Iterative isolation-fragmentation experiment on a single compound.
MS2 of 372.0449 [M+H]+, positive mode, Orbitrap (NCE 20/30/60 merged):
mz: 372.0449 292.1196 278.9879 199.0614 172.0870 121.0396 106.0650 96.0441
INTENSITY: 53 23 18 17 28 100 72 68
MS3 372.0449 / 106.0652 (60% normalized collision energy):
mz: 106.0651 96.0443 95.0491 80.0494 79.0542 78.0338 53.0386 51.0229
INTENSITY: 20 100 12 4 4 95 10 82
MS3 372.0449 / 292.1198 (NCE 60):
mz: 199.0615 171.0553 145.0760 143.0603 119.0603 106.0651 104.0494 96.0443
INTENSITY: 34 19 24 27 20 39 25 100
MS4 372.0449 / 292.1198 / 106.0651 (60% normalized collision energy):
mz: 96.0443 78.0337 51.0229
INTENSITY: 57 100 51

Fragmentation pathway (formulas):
C16H15BrN5O+, minus C9H7BrN4O gives C7H8N+
C16H15BrN5O+, minus BrH gives C16H14N5O+, minus C9H6N4O gives C7H8N+
Formula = C16H14BrN5O
Smiles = O=c1c(Br)c(NCCc2ccccn2)cnn1-c1ccccn1
